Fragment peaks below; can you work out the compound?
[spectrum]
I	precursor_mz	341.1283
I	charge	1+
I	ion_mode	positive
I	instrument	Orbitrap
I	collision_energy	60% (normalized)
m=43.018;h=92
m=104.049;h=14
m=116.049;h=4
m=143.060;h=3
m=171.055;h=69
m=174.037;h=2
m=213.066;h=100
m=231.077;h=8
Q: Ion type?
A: [M+H]+
Q: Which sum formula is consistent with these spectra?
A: C22H16N2O2
Q: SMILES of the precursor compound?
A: CC(=O)c1nn(-c2ccccc2)cc1C(=O)c1cccc2ccccc12
